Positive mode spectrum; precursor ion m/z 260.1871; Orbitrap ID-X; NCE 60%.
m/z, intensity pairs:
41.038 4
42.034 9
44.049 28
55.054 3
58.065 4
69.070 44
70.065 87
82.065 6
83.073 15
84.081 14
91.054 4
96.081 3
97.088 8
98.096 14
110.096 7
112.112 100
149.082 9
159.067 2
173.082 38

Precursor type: [M+H]+. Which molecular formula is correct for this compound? C14H21N5. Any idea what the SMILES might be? CC1CCN(C)CC1N(C)c1ncnc2[nH]ccc12.
